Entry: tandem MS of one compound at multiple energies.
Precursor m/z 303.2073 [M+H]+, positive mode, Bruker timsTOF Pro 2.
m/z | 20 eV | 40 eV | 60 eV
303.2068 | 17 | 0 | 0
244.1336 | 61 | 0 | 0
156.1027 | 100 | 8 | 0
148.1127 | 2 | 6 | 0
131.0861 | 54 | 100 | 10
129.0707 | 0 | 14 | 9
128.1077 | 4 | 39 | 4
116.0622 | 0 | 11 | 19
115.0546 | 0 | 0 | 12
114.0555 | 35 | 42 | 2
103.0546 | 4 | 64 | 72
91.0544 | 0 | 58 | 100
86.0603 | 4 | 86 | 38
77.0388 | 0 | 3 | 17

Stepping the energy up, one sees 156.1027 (C8H14NO2+) lose its lead to 91.0544 (C7H7+).
List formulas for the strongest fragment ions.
244.1336 C15H18NO2+; 156.1027 C8H14NO2+; 131.0861 C10H11+; 129.0707 C10H9+; 128.1077 C7H14NO+; 116.0622 C9H8+; 115.0546 C9H7+; 114.0555 C5H8NO2+
Chemical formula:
C18H26N2O2
Output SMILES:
CC(C)NC(=O)CCCC(=O)NCC1(c2ccccc2)CC1
